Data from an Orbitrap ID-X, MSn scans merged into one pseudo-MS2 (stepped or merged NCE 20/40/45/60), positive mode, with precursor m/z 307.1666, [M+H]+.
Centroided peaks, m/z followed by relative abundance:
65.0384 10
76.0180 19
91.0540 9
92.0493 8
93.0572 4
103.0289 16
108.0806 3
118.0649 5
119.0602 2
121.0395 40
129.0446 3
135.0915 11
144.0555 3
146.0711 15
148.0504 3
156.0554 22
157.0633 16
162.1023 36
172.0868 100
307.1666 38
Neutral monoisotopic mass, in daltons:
306.1593
State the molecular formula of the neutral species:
C17H18N6
Write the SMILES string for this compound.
N#Cc1ccnc(N2CCN(c3cc(C4CC4)ncn3)CC2)c1
